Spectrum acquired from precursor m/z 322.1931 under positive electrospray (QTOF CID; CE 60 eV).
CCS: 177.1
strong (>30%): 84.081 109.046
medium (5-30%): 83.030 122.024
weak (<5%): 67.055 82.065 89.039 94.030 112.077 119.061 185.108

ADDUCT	[M+H]+
NEUTRAL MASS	321.1853
FRAGMENTS	112.077 C6H10NO+, 109.046 C7H6F+, 84.081 C5H10N+
DIAGNOSTIC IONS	109.046 = fluorobenzyl, 84.081 = tetrahydropyridinium (piperidine type)
FORMULA	C17H24FN3O2
SMILES	N(Cc1ccccc1F)C(=O)C1CCCN(C(=O)NC(C)C)C1
NAME	N3-[(2-fluorophenyl)methyl]-N1-(propan-2-yl)piperidine-1,3-dicarboxamide
